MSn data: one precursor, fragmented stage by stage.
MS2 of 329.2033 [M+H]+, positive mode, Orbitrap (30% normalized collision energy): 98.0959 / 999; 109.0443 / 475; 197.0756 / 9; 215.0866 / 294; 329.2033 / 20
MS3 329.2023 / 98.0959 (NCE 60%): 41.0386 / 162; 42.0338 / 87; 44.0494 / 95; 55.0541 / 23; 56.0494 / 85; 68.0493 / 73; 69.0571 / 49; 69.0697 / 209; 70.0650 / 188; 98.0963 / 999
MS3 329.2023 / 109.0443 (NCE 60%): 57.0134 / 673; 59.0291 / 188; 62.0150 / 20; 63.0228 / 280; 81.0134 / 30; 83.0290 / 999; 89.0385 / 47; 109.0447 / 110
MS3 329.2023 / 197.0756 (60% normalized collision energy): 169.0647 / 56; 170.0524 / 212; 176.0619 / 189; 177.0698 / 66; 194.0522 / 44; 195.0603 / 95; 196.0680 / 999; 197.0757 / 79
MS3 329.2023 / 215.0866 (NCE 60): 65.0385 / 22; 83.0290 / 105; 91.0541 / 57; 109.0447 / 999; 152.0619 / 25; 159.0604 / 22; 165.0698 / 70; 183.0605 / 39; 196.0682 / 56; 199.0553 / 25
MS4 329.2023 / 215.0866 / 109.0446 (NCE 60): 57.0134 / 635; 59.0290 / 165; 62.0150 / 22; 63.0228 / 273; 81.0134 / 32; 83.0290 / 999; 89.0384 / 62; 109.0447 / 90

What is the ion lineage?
C20H26FN2O+, minus C14H14FNO gives C6H12N+
C20H26FN2O+, minus C13H20N2O gives C7H6F+
C20H26FN2O+, minus C6H16N2O gives C14H10F+
C20H26FN2O+, minus C6H14N2 gives C14H12FO+, minus C7H6O gives C7H6F+
formula	C20H25FN2O
smiles	Fc1ccccc1COc1ccccc1CNCC1CCNCC1
